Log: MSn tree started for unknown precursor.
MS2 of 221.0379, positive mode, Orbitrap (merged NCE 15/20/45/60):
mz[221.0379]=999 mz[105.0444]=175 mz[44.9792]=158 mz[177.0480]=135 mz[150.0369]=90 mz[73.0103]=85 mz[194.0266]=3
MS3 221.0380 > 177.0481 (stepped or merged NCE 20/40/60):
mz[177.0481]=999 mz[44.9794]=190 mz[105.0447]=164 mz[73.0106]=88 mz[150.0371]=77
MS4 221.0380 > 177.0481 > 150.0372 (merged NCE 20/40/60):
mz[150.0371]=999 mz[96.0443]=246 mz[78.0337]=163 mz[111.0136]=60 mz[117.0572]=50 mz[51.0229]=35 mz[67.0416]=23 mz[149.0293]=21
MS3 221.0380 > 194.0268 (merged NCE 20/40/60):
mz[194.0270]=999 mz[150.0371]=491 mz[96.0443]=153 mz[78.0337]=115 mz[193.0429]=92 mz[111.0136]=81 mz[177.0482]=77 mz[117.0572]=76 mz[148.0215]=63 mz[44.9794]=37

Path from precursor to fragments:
C10H9N2O2S+ -(CO2)-> C9H9N2S+ -(CHN)-> C8H8NS+
C10H9N2O2S+ -(CHN)-> C9H8NO2S+
Give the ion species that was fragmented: [M+H]+
MolecularFormula: C10H8N2O2S
Output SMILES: Cc1nc(-c2cccnc2)sc1C(=O)O
